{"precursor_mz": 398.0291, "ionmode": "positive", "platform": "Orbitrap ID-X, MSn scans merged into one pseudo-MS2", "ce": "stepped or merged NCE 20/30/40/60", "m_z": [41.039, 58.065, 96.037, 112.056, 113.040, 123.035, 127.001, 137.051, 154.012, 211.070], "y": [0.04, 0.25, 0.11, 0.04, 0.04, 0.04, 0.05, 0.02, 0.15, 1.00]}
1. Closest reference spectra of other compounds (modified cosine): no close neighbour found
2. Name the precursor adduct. [M+H]+
3. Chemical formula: C17H14Cl2FN3OS
4. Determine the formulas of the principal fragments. 211.070 C10H12FN2S+, 154.012 C7H5FNS+, 96.037 C6H5F+, 58.065 C3H8N+, 41.039 C3H5+
5. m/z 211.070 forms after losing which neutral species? C7H3Cl2NO
6. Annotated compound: JR-AB2-011
7. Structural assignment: CC1CN(C(=O)Nc2ccc(Cl)c(Cl)c2)C(=Nc2ccc(F)cc2)S1
